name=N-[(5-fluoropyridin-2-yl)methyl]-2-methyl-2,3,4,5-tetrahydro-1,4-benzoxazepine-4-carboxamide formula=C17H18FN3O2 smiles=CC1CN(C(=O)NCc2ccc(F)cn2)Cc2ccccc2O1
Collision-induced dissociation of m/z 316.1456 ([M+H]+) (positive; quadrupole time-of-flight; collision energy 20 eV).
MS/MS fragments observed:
M/Z	Abundance	label
316.146	88	C17H19FN3O2+
190.087	75	C11H12NO2+
164.107	999	C10H14NO+
153.046	947	C7H6FN2O+
147.081	41	C10H11O+
110.040	107	C6H5FN+
107.049	24	C7H7O+
